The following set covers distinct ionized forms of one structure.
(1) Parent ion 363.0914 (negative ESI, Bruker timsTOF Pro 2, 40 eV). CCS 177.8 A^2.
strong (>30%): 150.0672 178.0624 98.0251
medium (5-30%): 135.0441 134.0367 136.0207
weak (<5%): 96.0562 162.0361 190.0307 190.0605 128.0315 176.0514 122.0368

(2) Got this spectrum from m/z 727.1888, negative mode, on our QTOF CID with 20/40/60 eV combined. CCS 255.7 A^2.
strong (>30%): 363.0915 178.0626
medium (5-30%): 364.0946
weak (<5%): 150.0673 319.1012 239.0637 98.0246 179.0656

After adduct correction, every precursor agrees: 364.0987 from 363.0914 as [M-H]-, 364.0980 from 727.1888 as [2M-H]-.
1. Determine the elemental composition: C16H14F2N4O4
2. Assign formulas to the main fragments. from the [2M-H]- precursor, 363.0915 C16H13F2N4O4-, 319.1012 C15H13F2N4O2-, 239.0637 C11H9F2N2O2-, 178.0626 C8H8N3O2-, 150.0673 C7H8N3O-
3. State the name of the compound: 2-{3-[1-(2,4-difluorophenyl)-5-oxopyrrolidine-3-amido]-1H-pyrazol-1-yl}acetic acid
4. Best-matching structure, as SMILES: O=C(O)Cn1ccc(NC(=O)C2CC(=O)N(c3ccc(F)cc3F)C2)n1
